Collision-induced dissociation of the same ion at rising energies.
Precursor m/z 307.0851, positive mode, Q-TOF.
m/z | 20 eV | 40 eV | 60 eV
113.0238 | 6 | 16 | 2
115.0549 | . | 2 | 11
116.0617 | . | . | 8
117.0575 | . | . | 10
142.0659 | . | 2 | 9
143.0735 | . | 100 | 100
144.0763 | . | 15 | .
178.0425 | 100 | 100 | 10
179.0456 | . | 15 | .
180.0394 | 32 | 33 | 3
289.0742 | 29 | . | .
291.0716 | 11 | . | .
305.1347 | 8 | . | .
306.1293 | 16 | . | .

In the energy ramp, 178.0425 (C10H9ClN+) starts as the base peak and 143.0735 (C10H9N+) ends as it.
Q: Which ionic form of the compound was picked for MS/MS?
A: [M+H]+
Q: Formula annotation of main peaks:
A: 289.0742 C15H14ClN2O2+; 178.0425 C10H9ClN+; 143.0735 C10H9N+; 117.0575 C8H7N+; 115.0549 C9H7+; 113.0238 C5H5O3+
Q: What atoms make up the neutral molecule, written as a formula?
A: C15H15ClN2O3
Q: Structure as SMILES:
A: O=C(O)C1CC1C(=O)NCCc1c[nH]c2ccc(Cl)cc12
